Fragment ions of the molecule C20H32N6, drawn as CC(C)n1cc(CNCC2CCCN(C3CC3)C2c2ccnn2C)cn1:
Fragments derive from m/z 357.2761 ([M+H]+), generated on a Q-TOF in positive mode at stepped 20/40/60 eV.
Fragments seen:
81.045 (566) <C4H5N2+>
95.061 (71) <C5H7N2+>
110.072 (56) <C5H8N3+>
123.093 (999) <C7H11N2+>
149.108 (149) <C9H13N2+>
152.119 (194) <C8H14N3+>
206.166 (482) <C12H20N3+>
218.166 (30) <C13H20N3+>
328.250 (37) <C19H30N5+>
357.277 (175) <C20H33N6+>
CCS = 189.6
